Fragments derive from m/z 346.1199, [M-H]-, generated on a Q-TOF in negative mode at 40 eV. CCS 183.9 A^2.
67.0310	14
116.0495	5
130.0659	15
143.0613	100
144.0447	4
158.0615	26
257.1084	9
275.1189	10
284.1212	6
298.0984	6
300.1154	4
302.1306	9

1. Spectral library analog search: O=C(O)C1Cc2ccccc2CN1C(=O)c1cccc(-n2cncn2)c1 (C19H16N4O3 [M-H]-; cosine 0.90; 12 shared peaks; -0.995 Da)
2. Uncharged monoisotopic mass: 347.1270
3. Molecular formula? C20H17N3O3
4. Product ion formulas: 158.0615 C10H8NO-, 143.0613 C9H7N2-, 130.0659 C9H8N-
5. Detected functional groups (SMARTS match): carboxylic acid, amide, benzene ring, pyrazole
6. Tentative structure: O=C(O)C1Cc2ccccc2CN1C(=O)c1cccc(-n2cccn2)c1
